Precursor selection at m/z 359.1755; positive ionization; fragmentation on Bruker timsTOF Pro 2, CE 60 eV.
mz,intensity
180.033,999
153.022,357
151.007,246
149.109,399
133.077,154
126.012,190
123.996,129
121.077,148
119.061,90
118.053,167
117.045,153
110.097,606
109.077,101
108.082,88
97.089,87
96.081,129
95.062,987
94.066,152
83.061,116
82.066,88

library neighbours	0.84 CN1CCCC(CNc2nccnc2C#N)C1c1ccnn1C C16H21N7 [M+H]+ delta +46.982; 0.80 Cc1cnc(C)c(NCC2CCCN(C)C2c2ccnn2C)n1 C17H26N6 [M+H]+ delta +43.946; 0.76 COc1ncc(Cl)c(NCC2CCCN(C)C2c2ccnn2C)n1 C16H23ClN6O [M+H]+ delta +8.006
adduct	[M+H]+
neutral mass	358.1673
formula	C18H23ClN6
precursor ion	C18H24ClN6+
rdbe	10
groups	tertiary amine; nitrile; pyridine; piperidine; pyrazole; aryl chloride
smiles	Cc1c(Cl)cnc(NCC2CCCN(C)C2c2ccnn2C)c1C#N
